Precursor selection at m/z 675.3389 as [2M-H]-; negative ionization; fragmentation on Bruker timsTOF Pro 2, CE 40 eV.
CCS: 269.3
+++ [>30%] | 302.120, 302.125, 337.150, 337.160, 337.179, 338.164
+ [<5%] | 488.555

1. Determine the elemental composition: C19H22N4O2
